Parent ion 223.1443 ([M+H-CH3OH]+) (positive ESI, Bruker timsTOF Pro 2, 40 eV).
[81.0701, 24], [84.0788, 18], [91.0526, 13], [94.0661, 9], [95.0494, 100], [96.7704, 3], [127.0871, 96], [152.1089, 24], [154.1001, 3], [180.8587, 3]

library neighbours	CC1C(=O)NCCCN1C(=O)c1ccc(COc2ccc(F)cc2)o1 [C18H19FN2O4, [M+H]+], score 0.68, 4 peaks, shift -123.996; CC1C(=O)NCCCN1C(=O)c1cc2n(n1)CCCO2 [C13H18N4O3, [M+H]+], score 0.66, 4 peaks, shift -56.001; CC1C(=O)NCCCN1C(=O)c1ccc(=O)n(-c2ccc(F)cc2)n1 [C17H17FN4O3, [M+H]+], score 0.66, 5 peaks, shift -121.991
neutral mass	254.1630
formula	C13H22N2O3
fragments	152.1089 C9H14NO+; 127.0871 C6H11N2O+; 95.0494 C6H7O+; 94.0661 C6H8N+; 81.0701 C6H9+
smiles	COC1(CC(=O)N2CCCNC(=O)C2C)CCC1
